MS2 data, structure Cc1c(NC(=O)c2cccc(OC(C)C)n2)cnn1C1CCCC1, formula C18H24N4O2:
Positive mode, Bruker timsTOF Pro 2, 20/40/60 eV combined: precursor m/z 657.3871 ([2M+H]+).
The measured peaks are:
large [> 30 %]: [219.088, 329.198]
medium [5–30 %]: [122.024, 201.077, 261.135]
small [≤ 5 %]: [269.141, 287.150]
